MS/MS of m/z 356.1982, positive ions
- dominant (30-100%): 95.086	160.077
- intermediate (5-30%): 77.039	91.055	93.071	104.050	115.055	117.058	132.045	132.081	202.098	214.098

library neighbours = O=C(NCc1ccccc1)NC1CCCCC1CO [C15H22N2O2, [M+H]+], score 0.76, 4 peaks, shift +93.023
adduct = [M+H]+
neutral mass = 355.1896
candidate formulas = C14H27F2N3O5 (-2.7 ppm), C20H25N3O3 (+3.7 ppm), C16H29F3NO2P (+6.0 ppm), C14H26N7O2P (+6.7 ppm); 42 CHNOPSFCl formulas within 10 ppm
formula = C20H25N3O3
smiles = COCCC1(c2nc(-c3cccc(N4CCCC4=O)c3)no2)CCCC1
name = 1-(3-{5-[1-(2-methoxyethyl)cyclopentyl]-1,2,4-oxadiazol-3-yl}phenyl)pyrrolidin-2-one
instrument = Bruker timsTOF Pro 2
collision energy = 60 eV
